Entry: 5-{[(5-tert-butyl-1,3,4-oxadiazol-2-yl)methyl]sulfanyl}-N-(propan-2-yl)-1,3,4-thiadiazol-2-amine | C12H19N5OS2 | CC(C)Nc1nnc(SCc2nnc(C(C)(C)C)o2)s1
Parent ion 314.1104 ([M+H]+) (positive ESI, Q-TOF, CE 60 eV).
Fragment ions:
102.0128 (100, C2H4N3S+), 73.9937 (42), 87.0014 (40, C2H3N2S+), 143.0646 (35, C6H11N2S+), 132.9770 (31), 125.0715 (20, C6H9N2O+), 71.0243 (18, C2H3N2O+), 140.0948 (16), 142.0079 (15), 101.0174 (13), 114.9971 (12, C3H3N2OS+), 75.0014 (11), 159.9996 (10, C4H6N3S2+), 183.0585 (8), 98.0840 (8, C5H10N2+), 171.0586 (7, C7H11N2OS+), 145.9846 (6, C3H4N3S2+), 184.0547 (6), 144.0598 (6, C5H10N3S+), 97.0768 (5, C5H9N2+)
